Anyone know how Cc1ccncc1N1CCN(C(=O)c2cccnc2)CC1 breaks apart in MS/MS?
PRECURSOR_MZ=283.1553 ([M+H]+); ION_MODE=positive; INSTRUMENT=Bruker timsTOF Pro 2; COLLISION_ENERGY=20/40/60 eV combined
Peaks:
major: [283.157 [C16H19N4O+], 106.029 [C6H4NO+]]
moderate: [78.035 [C5H4N+], 108.045 [C6H6NO+], 176.119 [C10H14N3+]]
minor: [121.077 [C7H9N2+], 135.092 [C8H11N2+], 240.114 [C14H14N3O+], 119.061 [C7H7N2+], 175.088 [C10H11N2O+], 80.050 [C5H6N+], 93.058 [C6H7N+]]
